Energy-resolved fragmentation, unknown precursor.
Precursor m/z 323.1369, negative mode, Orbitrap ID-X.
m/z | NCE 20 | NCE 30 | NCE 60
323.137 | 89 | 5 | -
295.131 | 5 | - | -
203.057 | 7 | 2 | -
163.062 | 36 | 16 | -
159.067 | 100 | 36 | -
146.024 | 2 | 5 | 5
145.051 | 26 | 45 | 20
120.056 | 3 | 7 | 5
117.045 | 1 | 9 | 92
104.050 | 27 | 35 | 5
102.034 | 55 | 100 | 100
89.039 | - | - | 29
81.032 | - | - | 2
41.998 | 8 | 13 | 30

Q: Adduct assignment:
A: [M-H]-
Q: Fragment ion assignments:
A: 163.062 C7H7N4O-, 159.067 C8H7N4-, 145.051 C7H5N4-, 41.998 CNO-
Q: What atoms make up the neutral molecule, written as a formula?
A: C15H16N8O
Q: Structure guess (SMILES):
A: O=C(Cn1nnc(-c2ccccc2)n1)NC1CCc2ncnn2C1
